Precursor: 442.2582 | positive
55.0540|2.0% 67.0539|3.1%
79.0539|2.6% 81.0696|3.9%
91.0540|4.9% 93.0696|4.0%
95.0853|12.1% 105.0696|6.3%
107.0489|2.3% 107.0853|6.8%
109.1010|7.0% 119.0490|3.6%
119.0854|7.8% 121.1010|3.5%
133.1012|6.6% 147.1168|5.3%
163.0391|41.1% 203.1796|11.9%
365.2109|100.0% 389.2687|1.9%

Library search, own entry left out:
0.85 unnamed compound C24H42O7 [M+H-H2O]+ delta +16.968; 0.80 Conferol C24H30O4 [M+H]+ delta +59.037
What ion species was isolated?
[M+NH4]+
Elemental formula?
C26H32O5
Origin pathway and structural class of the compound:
Shikimates and Phenylpropanoids; Coumarins
What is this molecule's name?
Coumarin, 7-((decahydro-6-hydroxy-5,5,8a-trimethyl-2-methylene-1-naphthyl)methoxy)-, acetate
Structure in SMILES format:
C=C1CCC2C(C)(C)C(OC(C)=O)CCC2(C)C1COc1ccc2ccc(=O)oc2c1
Most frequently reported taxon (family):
Apiaceae
MS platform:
Orbitrap ID-X
CE:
merged NCE 15/20/60
